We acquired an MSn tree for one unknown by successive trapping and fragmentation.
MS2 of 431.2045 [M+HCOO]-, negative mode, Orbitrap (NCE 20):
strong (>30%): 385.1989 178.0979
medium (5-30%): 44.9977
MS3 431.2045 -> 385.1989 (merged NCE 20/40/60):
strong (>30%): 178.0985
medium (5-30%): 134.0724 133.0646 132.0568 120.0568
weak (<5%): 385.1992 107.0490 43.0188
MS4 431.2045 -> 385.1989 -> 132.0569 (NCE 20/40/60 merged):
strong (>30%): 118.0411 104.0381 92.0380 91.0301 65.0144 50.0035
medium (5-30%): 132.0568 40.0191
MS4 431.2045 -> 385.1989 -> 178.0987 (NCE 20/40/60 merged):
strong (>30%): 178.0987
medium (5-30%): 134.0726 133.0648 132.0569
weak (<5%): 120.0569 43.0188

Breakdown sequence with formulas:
C20H27N6O5- -(CH2O2)-> C19H25N6O3- -(C12H19N3O3)-> C7H6N3-
C20H27N6O5- -(CH2O2)-> C19H25N6O3- -(C10H13N3O2)-> C9H12N3O-
Formula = C19H26N6O3
Smiles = Cn1cc(C2OCCCC2NC(=O)Nc2ccc(N3CCOCC3)nc2)cn1
